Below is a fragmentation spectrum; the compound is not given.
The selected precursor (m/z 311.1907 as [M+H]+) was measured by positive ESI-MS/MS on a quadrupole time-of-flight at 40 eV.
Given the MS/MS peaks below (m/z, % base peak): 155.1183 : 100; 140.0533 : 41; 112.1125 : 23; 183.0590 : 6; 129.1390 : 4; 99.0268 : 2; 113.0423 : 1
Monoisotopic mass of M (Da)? 310.1827. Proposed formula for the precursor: C15H27N4OS+. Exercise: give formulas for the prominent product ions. 155.1183 C8H15N2O+; 140.0533 C7H10NS+; 112.1125 C7H14N+. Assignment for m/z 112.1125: C7H14N+. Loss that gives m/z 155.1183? C7H12N2S. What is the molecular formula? C15H26N4OS. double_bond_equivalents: 5. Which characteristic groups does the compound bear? tertiary amine, urea, thiazole. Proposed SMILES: CC(C)c1csc(CNC(=O)NC2CCC(N(C)C)C2)n1.
